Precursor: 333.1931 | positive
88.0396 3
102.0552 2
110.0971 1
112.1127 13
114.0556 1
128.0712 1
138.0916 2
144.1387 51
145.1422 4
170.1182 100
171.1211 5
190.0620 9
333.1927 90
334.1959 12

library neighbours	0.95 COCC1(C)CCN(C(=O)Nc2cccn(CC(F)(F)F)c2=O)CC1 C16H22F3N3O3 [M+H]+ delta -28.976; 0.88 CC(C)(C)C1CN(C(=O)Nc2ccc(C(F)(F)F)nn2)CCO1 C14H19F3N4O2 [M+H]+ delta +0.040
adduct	[M+H]+
formula	C17H24N4O3
smiles	COCC1(C)CCN(C(=O)Nc2cn(C)nc2-c2ccco2)CC1
name	N-[3-(furan-2-yl)-1-methyl-1H-pyrazol-4-yl]-4-(methoxymethyl)-4-methylpiperidine-1-carboxamide
instrument	Bruker timsTOF Pro 2
collision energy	20 eV
ccs	179.7
